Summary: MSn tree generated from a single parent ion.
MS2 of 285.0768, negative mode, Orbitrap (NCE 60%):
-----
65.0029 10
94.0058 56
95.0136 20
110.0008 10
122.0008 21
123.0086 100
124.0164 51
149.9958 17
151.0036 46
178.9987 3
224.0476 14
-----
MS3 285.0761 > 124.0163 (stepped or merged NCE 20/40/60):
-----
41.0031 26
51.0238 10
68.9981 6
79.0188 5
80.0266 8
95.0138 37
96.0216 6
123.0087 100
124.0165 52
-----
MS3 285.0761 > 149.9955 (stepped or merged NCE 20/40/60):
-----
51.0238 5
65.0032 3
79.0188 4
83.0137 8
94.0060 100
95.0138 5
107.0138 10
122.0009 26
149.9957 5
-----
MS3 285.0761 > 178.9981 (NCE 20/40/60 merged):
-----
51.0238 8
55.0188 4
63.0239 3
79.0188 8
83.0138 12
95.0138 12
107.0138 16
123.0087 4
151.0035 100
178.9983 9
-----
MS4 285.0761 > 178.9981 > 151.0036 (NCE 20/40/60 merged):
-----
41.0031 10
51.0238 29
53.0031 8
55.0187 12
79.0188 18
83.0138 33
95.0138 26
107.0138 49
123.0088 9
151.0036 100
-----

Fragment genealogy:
C16H13O5- -(C10H9O2)-> C6H4O3-
C16H13O5- -(C9H11O)-> C7H2O4-
C16H13O5- -(C8H10)-> C8H3O5- -(CO)-> C7H3O4-
ADDUCT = [M-H]-
FORMULA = C16H14O5
CLASS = Phenylpropanoids and polyketides > Flavonoids > O-methylated flavonoids
NP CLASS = Shikimates and Phenylpropanoids; Flavonoids; Dihydroflavonols
SMILES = COc1cc2c(cc1O)OC(c1ccccc1)C(O)C2=O
NAME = 7-Hydroxy-6-methoxydihydroflavonol
MAIN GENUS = Propolis
